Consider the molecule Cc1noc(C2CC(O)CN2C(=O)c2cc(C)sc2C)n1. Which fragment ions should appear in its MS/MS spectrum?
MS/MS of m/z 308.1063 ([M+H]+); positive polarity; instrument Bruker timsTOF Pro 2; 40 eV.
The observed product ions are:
67.0546 / 2; 77.0384 / 3; 111.0269 / 14; 139.0220 / 100; 141.0180 / 5
CCS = 168.6
